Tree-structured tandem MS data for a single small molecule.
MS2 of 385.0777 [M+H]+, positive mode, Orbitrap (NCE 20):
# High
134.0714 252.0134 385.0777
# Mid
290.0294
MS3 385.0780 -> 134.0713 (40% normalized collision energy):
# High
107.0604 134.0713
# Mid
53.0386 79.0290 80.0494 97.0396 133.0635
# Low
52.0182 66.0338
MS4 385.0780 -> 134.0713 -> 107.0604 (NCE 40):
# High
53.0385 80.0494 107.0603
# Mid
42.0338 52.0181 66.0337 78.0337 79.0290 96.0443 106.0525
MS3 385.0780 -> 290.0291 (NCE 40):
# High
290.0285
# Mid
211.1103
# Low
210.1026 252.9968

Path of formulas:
C17H18BrN6+ -(C10H10BrN3)-> C7H8N3+ -(CHN)-> C6H7N2+
C17H18BrN6+ -(C4H5N3)-> C13H13BrN3+
Q: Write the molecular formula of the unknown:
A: C17H17BrN6
Q: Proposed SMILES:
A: Cc1nc2nc(NC3CN(c4cnccn4)C3)ccc2c(C)c1Br
